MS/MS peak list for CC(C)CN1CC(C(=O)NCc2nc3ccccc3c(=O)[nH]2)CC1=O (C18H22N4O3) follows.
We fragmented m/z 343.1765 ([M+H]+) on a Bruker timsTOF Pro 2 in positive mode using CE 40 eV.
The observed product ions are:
84.0454, 246;
86.0975, 361;
129.0454, 155;
132.0456, 138;
147.0563, 321;
159.0561, 586;
176.0828, 999;
198.0672, 202;
212.0832, 334;
230.0930, 136;
240.0776, 685;
258.0882, 755
Ion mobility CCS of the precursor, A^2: 178.1
